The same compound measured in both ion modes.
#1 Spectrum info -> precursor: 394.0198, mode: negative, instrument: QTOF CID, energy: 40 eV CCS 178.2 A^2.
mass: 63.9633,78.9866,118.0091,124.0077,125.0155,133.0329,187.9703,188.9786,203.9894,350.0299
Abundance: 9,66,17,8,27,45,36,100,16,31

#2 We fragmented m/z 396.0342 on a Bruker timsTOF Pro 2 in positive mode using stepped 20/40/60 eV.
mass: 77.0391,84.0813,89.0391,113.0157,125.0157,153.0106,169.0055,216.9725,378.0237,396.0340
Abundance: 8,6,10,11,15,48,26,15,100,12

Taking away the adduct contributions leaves 395.0271 from 394.0198 as [M-H]-, 395.0269 from 396.0342 as [M+H]+.
{"formula": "C14H18ClNO6S2", "fragments": "from the [M+H]+ precursor, 378.0237 C14H17ClNO5S2+; 216.9725 C8H6ClO3S+; 169.0055 C8H6ClO2+; 153.0106 C8H6ClO+; 125.0157 C7H6Cl+", "smiles": "Cc1c(Cl)cc(S(=O)(=O)N2CCC(CS(C)(=O)=O)C2)cc1C(=O)O"}
